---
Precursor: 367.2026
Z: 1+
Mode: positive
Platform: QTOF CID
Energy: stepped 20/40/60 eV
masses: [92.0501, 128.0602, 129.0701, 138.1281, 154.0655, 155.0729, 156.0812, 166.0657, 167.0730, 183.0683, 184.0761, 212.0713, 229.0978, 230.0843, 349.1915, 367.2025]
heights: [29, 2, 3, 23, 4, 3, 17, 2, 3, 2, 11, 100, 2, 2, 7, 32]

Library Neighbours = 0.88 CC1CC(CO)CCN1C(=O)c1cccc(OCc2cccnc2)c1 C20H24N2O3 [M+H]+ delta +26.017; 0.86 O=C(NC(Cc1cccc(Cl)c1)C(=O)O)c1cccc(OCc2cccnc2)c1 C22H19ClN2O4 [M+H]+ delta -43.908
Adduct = [M+H]+
Formula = C22H26N2O3
Groups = amide; alcohol; benzene ring; pyridine; piperidine
Smiles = O=C(c1cccc(OCc2cccnc2)c1)N1CCC(O)C2CCCCC21
